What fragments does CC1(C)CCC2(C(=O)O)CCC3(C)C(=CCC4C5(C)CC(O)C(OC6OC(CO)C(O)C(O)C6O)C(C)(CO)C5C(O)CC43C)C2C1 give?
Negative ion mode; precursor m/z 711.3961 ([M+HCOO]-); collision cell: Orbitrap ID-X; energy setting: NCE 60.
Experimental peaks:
[59.0135] 100; [71.0135] 70; [101.0239] 55
